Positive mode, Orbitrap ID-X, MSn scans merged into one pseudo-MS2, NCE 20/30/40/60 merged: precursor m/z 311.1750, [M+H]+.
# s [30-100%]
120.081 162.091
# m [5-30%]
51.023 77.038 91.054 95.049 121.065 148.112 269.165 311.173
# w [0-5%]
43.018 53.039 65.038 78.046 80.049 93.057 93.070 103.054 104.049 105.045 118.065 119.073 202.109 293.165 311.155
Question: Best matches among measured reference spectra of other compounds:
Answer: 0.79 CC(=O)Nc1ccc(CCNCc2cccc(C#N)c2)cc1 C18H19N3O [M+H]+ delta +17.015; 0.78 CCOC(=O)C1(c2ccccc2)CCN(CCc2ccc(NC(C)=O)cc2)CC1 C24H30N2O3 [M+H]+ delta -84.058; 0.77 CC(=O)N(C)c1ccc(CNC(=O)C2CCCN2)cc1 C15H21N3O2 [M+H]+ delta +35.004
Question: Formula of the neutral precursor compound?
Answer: C19H22N2O2
Question: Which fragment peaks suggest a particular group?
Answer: 91.054 = benzyl/tropylium; 77.038 = phenyl
Question: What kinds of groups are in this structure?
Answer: amide; benzene ring
Question: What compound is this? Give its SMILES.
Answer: CC(=O)Nc1ccc(Cc2ccc(C)c(NC(C)=O)c2)cc1C
